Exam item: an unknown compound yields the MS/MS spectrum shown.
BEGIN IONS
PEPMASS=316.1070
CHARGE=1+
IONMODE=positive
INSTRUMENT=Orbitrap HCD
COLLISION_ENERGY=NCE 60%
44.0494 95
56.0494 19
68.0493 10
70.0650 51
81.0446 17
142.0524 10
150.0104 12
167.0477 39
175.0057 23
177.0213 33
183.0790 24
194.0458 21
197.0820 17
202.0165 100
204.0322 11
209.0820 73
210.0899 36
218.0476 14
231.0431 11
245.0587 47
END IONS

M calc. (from [M+H]+): 316.1070 - 1.0073 = 315.0997 Da
Accurate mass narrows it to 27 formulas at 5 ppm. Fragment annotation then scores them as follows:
C14H14ClN7 -0.6 ppm, 100%
C11H17N5O4S -1.3 ppm, 83%
C9H11F2N9O2 -2.1 ppm, 98%
C11H14F5N3O2 -2.8 ppm, 87%
Candidate C14H14ClN7 preferred (-0.6 ppm, RDBE 11); candidates such as C9H11F2N9O2 achieve the same coverage only with more heteroatom kinds.
Product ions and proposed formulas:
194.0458 C10H4N5+, loss of C4H11ClN2
70.0650 C4H8N+, loss of C10H7ClN6
68.0493 C4H6N+, loss of C10H9ClN6
56.0494 C3H6N+, loss of C11H9ClN6
44.0494 C2H6N+, loss of C12H9ClN6
Substructure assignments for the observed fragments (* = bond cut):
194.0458 *c1ccc(-n2nnc3c(*)ncnc32)cc1
70.0650 *CCNCC*
68.0493 *CCNCC*
Solution: 3-(4-chlorophenyl)-7-(piperazin-1-yl)-3H-[1,2,3]triazolo[4,5-d]pyrimidine (C14H14ClN7), SMILES Clc1ccc(-n2nnc3c(N4CCNCC4)ncnc32)cc1.
